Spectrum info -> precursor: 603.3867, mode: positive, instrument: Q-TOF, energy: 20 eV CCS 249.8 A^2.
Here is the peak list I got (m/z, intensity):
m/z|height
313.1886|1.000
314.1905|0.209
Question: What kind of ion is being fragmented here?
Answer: [2M+Na]+
Question: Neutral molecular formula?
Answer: C17H26N2O2
Question: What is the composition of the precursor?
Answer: C34H52N4NaO4+
Question: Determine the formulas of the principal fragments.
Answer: 313.1886 C17H26N2NaO2+
Question: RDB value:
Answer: 6
